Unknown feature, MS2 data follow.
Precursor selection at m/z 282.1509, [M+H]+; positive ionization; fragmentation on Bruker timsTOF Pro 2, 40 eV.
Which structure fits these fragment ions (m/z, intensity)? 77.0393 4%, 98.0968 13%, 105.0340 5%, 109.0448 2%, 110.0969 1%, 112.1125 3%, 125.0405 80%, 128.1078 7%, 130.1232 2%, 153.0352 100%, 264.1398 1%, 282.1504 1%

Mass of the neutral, [M+H]+ basis: 282.1509 - 1.0073 = 281.1436 Da
My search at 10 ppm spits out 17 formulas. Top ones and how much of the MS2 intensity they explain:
C12H21F2NO4 -0.9 ppm, 97%
C15H20FNO3 +3.2 ppm, 100%
C15H23NO2S -4.7 ppm, 99%
C18H19NO2 +7.3 ppm, 99%
The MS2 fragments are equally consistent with C15H20FNO3 and with C18H19NO2; C15H20FNO3 is the formula (+3.2 ppm, RDBE 6).
Which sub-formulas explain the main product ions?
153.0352 C8H6FO2+, loss of C7H15NO
128.1078 C7H14NO+, loss of C8H7FO2
125.0405 C7H6FO+, loss of C8H15NO2
105.0340 C7H5O+, loss of C8H16FNO2; benzoyl
98.0968 C6H12N+, loss of C9H9FO3
Fragments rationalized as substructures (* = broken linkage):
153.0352 *Cc1ccc(C(=O)O)c(F)c1
128.1078 *N1CCCCCC1CO
125.0405 *C(=O)c1ccc(*)cc1F
98.0968 *C1CCCCCN1*
These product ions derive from O=C(O)c1ccc(CN2CCCCCC2CO)cc1F, molecular formula C15H20FNO3.
Similar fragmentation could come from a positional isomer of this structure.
